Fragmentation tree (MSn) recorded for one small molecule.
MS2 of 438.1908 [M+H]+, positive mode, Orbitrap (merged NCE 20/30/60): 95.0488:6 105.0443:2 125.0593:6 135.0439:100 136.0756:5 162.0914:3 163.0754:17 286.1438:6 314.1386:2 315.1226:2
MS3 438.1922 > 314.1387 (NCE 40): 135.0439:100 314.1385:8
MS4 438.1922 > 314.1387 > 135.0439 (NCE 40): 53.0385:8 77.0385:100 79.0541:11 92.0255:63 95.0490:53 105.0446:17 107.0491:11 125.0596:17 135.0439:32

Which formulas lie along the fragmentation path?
C25H28NO6+ -(C7H8O2)-> C18H20NO4+ -(C10H13NO2)-> C8H7O2+
1. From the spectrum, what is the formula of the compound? C25H27NO6
2. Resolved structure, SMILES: c1cc(N(CC(O)COc2ccc(OC)cc2)C(=O)c2ccc(OC)cc2)ccc1OC
